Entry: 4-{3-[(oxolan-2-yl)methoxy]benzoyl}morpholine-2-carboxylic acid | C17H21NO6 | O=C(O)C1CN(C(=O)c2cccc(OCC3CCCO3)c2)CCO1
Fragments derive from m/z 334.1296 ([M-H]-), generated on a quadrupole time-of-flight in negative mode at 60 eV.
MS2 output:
Major (>30%) at m/z 92.026	92.032	160.041.
Moderate (5-30%) at m/z 121.029	132.045	148.040	177.094	262.109.
